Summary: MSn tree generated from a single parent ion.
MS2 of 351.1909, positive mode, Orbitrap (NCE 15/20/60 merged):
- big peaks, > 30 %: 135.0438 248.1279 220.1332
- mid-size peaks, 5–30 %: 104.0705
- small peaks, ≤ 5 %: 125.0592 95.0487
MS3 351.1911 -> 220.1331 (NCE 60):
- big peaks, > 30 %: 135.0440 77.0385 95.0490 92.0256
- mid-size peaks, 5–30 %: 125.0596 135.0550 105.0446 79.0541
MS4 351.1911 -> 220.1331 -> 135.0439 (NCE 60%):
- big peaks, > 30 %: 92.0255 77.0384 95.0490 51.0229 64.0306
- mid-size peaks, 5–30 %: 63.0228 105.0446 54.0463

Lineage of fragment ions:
C18H27N2O5+ -(C5H9NO3)-> C13H18NO2+ -(C5H11N)-> C8H7O2+
adduct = [M+H]+
formula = C18H26N2O5
smiles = COC(=O)CCNC(=O)C(CC(C)C)NC(=O)c1ccc(OC)cc1
